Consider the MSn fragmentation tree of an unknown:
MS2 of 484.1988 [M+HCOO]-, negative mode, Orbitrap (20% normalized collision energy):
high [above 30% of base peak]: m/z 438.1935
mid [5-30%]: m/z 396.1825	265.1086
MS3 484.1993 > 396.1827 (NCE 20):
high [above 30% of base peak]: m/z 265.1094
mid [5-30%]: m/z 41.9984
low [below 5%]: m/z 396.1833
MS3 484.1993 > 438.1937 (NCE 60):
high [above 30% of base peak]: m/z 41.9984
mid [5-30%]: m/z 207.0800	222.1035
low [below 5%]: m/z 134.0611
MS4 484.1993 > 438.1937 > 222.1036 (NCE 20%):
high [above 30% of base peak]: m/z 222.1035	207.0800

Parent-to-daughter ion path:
C27H26N5O4- -(C3H4O3)-> C24H22N5O-
C27H26N5O4- -(CH2O2)-> C26H24N5O2- -(C12H12N2O2)-> C14H12N3-
Identify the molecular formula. C26H25N5O2. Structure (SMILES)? CC(=O)N1CCC(NC(=O)c2cc(-c3ccccc3)nc3c2c(C)nn3C)c2ccccc21.
